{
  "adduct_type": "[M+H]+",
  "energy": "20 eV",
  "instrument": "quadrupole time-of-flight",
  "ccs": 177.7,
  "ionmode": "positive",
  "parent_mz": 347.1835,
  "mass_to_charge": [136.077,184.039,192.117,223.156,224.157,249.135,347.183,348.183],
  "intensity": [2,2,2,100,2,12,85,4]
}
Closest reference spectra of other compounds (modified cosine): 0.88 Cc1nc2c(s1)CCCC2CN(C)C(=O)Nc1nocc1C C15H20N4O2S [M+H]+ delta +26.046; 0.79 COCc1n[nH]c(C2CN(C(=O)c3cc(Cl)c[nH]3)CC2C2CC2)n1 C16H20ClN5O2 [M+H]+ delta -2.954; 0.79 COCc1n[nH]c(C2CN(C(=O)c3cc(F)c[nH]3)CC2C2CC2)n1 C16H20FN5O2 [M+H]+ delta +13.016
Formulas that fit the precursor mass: C16H22N6O3 (+2.6 ppm), C18H28F2O2S (-4.6 ppm), C11H22F4N6O2 (+6.3 ppm); 49 CHNOPSFCl formulas within 10 ppm
What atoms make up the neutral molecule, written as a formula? C16H22N6O3
Ion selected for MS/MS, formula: C16H23N6O3+
Interpreted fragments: 249.135 C12H17N4O2+, 223.156 C11H19N4O+
Inferred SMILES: COc1c(C(=O)NCC2CC(OC)CN2c2ccncn2)cnn1C
